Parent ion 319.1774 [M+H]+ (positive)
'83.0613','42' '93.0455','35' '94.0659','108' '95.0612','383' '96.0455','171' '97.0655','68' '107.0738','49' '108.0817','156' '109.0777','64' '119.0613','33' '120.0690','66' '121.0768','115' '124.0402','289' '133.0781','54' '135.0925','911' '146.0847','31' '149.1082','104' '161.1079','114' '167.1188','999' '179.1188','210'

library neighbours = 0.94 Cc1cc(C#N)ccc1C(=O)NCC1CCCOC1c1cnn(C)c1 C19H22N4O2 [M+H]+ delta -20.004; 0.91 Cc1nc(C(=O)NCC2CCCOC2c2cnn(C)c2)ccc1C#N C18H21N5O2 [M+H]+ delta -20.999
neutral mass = 318.1692
candidate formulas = C16H22N4O3 (+2.9 ppm), C10H24F2N4O5 (-4.3 ppm), C13H26ClF3N2O (+4.9 ppm), C12H26F3N2O2P (+5.4 ppm); 24 CHNOPSFCl formulas within 10 ppm
formula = C16H22N4O3
fragments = 167.1188 C9H15N2O+; 135.0925 C8H11N2+; 95.0612 C5H7N2+
smiles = Cc1nc(C)c(C(=O)NCC2CCCOC2c2cnn(C)c2)o1
instrument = Bruker timsTOF Pro 2
collision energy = 40 eV
